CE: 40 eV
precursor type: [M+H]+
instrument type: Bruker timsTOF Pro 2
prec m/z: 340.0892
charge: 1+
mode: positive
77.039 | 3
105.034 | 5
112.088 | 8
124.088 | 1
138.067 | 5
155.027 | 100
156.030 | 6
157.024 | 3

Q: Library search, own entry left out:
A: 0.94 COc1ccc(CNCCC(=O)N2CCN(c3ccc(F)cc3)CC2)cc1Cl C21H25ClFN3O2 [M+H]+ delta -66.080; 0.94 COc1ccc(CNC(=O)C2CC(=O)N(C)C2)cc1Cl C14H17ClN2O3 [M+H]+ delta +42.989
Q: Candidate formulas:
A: C15H18ClN3O2S (+3.2 ppm), C11H8F3N9O (+4.5 ppm), C12H16ClF2N3O4 (+6.4 ppm), C8H15ClFN9OS (+7.8 ppm); 90 CHNOPSFCl formulas within 10 ppm
Q: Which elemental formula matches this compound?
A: C15H18ClN3O2S
Q: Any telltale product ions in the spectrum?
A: 77.039 = phenyl
Q: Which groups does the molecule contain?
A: amide; methoxy; thioether; benzene ring; pyrazole; aryl chloride
Q: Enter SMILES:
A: COc1ccc(CSCC(=O)Nc2cc(C)nn2C)cc1Cl
